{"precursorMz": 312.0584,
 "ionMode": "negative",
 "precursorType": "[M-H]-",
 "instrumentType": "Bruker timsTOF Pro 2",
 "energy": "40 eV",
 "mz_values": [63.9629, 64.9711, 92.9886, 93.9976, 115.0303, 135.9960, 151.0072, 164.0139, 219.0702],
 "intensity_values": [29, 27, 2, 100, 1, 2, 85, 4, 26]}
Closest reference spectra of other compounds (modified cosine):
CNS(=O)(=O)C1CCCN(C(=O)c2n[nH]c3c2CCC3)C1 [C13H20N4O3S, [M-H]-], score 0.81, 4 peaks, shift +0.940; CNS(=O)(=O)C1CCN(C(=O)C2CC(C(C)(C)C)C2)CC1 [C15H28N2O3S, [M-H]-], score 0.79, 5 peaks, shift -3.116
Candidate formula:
C13H16ClN3O2S
Key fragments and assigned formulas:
151.0072 C7H4ClN2-, 93.9976 CH4NO2S-, 63.9629 O2S-
Deduced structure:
CNS(=O)(=O)CC1CCCN1c1ccc(Cl)cc1C#N
